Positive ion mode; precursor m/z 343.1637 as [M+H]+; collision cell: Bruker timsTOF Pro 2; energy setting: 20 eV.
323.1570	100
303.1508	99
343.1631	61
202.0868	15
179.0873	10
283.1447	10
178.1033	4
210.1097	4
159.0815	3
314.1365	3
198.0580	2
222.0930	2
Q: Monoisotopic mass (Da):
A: 342.1555
Q: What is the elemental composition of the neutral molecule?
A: C17H21F3N2O2
Q: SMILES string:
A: CC(C)(CNC(=O)C1CCC(=O)NC1)c1cccc(C(F)(F)F)c1
